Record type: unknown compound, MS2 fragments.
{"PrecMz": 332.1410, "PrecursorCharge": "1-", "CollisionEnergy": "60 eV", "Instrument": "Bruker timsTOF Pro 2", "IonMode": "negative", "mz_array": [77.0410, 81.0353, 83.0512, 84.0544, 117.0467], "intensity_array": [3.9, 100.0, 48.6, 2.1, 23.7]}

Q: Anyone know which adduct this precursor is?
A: [M-H]-
Q: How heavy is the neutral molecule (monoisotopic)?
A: 333.1477
Q: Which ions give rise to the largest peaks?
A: 117.0467 C7H5N2-; 83.0512 C5H7O-; 81.0353 C5H5O-; 77.0410 C6H5-
Q: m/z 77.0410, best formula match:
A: C6H5-
Q: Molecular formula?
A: C20H19N3O2
Q: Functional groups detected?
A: amide, lactam, nitrile, benzene ring
Q: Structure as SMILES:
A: c1(C#N)cccc(NC(=O)C(c2ccccc2)N2CCCCC2=O)c1
